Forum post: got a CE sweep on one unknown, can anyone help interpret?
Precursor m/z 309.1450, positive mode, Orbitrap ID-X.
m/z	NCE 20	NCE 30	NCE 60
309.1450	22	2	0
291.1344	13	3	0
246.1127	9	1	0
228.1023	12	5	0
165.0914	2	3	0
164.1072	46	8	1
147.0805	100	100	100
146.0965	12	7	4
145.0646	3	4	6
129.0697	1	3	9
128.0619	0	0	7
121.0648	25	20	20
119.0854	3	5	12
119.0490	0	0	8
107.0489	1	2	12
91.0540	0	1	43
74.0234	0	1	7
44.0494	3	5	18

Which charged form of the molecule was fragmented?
[M+H-H2O]+
Based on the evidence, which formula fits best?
C15H22N2O6
Can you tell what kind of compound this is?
Organic acids and derivatives > Carboxylic acids and derivatives > Amino acids, peptides, and analogues
Q: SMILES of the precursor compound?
CC(NC(=O)C(N)CC(O)C(=O)O)C(O)C12CC1CC=CC2=O
